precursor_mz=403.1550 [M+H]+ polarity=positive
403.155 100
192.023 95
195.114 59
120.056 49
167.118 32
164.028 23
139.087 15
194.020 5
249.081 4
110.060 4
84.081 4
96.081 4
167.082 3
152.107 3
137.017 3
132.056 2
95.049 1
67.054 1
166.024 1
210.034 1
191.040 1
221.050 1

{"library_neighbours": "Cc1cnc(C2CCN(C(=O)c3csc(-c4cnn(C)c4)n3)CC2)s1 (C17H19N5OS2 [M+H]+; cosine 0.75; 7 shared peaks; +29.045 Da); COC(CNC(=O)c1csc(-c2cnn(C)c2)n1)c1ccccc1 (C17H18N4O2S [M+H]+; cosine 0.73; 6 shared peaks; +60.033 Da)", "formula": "C18H22N6O3S", "fragments": "249.081 C11H13N4OS+; 195.114 C10H15N2O2+; 192.023 C8H6N3OS+; 167.118 C9H15N2O+; 164.028 C7H6N3S+; 139.087 C7H11N2O+; 120.056 C6H6N3+; 110.060 C6H8NO+", "smiles": "Cn1cc(-c2nc(C(=O)NCCCN3C(=O)NC4(CCCC4)C3=O)cs2)cn1", "instrument": "Bruker timsTOF Pro 2", "collision_energy": "20/40/60 eV combined", "ccs": "201.9"}
